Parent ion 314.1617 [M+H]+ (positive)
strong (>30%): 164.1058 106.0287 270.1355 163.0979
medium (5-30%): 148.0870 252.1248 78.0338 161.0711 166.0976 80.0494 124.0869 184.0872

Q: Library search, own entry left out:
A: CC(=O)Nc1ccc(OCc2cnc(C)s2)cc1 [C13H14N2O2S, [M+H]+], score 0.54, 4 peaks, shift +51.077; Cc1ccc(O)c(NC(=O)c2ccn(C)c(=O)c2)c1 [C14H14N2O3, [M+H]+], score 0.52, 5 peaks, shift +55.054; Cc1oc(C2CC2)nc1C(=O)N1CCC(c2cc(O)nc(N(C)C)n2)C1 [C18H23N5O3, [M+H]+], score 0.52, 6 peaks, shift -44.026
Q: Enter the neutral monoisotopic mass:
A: 313.1539
Q: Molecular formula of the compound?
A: C16H19N5O2
Q: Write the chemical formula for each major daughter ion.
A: 270.1355 C14H16N5O+; 164.1058 C8H12N4+; 106.0287 C6H4NO+
Q: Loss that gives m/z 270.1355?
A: C2H4O
Q: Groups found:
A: amide; pyridine; morpholine; pyrimidine
Q: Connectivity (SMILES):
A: Cc1nc(N2CCOCC2)nc(C)c1NC(=O)c1ccncc1
Q: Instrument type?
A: Orbitrap ID-X
Q: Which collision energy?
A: 60% (normalized)
